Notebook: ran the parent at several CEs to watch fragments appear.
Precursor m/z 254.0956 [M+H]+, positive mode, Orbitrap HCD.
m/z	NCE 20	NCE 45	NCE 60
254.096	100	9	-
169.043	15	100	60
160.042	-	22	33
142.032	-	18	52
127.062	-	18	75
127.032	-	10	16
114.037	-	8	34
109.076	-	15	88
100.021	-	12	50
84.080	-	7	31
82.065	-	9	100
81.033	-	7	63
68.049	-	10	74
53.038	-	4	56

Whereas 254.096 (C11H16N3O2S+) is the most intense fragment under gentle conditions, 82.065 (C5H8N+) prevails under harsh ones.
formula: C11H15N3O2S
smiles: O=C(O)C1CCCN(c2nc(C3CC3)ns2)C1
